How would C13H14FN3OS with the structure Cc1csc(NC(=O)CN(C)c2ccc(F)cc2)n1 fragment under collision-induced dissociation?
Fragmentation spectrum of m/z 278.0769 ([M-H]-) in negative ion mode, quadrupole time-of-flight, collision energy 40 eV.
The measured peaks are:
97.995	6	C3H2N2S-
112.010	12	C4H4N2S-
113.018	29	C4H5N2S-
149.028	2
206.074	100
